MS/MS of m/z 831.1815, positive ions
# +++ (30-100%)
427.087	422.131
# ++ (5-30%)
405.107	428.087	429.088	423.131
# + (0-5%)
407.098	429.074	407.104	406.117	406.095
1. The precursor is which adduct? [2M+Na]+
2. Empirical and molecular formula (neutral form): C15H18F2N4O5S
3. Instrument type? Bruker timsTOF Pro 2
4. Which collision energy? 20 eV
5. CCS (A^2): 258.9
